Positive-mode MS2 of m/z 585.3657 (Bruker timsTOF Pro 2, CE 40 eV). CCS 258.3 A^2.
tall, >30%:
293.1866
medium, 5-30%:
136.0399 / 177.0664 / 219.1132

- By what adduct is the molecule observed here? [2M+H]+
- What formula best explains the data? C16H24N2O3
- Translate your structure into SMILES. CC(C)COC1CCN(C(=O)c2ccn(C)c(=O)c2)CC1
